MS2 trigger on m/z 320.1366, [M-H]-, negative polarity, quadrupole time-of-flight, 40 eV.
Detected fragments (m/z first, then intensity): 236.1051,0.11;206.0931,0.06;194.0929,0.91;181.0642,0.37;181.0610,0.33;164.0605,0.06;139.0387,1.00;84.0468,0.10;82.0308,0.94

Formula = C14H19N5O4
Smiles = Cc1noc(C(NC(=O)Nc2cc(C)on2)C2CCOCC2)n1
